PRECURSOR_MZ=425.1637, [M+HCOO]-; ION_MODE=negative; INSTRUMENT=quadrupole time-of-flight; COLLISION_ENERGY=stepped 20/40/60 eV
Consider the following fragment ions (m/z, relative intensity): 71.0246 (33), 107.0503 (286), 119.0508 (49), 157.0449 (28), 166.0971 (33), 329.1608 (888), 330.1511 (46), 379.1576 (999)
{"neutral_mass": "380.1660", "formula": "C18H22F2N4O3", "neutral_losses": "CH2O2 (formic acid from the adduct) to 379.1576", "smiles": "Cc1noc(C2CCN(C(=O)NCCc3ccccc3OC(F)F)CC2)n1"}
